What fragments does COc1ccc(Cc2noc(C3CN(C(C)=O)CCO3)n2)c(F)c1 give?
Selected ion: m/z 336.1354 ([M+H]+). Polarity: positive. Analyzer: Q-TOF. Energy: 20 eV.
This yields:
strong (>30%): 139.056 [C8H8FO+] 336.136 [C16H19FN3O4+] 294.126 [C14H17FN3O3+]
medium (5-30%): 86.061 [C4H8NO+] 181.078 [C9H10FN2O+] 251.083 [C12H12FN2O3+] 209.073 [C10H10FN2O2+]
weak (<5%): 223.088 [C11H12FN2O2+] 182.062 128.071 [C6H10NO2+] 189.067 152.052 155.082
Ion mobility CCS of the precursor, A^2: 169.3
